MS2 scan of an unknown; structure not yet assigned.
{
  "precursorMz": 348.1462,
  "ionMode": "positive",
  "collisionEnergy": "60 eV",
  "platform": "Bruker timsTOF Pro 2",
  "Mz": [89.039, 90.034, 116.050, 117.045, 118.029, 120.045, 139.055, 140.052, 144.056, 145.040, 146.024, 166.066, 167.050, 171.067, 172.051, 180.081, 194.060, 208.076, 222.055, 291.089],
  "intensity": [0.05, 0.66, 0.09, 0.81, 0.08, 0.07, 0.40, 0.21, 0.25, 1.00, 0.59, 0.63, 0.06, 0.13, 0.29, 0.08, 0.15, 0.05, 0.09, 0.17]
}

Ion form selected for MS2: [M+H]+
Neutral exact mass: 347.1382
Ion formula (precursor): C19H18N5O2+
Product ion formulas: 291.089 C16H11N4O2+; 172.051 C9H6N3O+; 166.066 C12H8N+; 146.024 C8H4NO2+; 145.040 C8H5N2O+; 144.056 C8H6N3+; 117.045 C7H5N2+; 90.034 C6H4N+
What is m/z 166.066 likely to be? C12H8N+
Which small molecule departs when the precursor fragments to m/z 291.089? C3H7N
What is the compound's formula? C19H17N5O2
Rings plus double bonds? 14
Q: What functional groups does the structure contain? amide; benzene ring
Structure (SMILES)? O=C(Nc1ccccc1C(=O)NC1CC1)c1ccc(-n2cncn2)cc1
